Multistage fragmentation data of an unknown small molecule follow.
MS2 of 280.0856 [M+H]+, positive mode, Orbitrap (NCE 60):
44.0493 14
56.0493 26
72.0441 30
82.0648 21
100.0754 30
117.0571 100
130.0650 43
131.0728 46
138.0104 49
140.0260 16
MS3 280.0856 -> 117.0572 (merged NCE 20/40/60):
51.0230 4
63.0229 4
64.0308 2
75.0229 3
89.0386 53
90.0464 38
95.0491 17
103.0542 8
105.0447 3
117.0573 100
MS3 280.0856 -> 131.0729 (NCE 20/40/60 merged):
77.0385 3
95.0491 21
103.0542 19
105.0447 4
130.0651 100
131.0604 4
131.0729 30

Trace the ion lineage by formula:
C13H15ClN3O2+ -(C5H8ClN2O2)-> C8H7N+
{"formula": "C13H14ClN3O2", "class": "Benzenoids > Benzene and substituted derivatives > Halobenzenes", "smiles": "C1(=O)N=C(N2CCOCC2)CN1c1ccc(Cl)cc1", "name": "Imepitoin"}
